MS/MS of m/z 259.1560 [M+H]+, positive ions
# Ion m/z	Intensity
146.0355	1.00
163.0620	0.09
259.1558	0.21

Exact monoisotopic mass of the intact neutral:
258.1481
Formula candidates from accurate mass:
C11H19FN4O2 (-1.9 ppm), C14H18N4O (+2.6 ppm), C12H23N2O2P (-3.8 ppm), C13H23ClN2O (-4.5 ppm), C7H15FN10 (+8.5 ppm); 10 CHNOPSFCl formulas within 10 ppm
Chemical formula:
C14H18N4O
Product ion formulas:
163.0620 C7H7N4O+, 146.0355 C7H4N3O+
IHD?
8
Substructure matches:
amide; pyrazole; pyrimidine
Elucidated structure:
CC1CCCCC1NC(=O)c1cnn2cccnc12
Instrument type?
Bruker timsTOF Pro 2
Energy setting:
20 eV
Collision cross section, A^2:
160.4
